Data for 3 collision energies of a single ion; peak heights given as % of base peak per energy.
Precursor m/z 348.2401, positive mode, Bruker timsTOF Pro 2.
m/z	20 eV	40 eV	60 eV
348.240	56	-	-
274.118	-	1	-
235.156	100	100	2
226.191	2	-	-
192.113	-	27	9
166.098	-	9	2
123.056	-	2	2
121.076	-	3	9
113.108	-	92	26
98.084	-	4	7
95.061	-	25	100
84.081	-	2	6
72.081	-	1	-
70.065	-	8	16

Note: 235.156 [C12H19N4O+] is the top peak at low CE, replaced by 95.061 [C5H7N2+] once the energy is high.
ADDUCT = [M+H]+
FRAGMENTS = 235.156 C12H19N4O+; 192.113 C10H14N3O+; 113.108 C6H13N2+; 95.061 C5H7N2+; 70.065 C4H8N+
FORMULA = C18H29N5O2
SMILES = CC(C(=O)N1CCCCC1)N1CCN(C(=O)Cc2cnn(C)c2)CC1
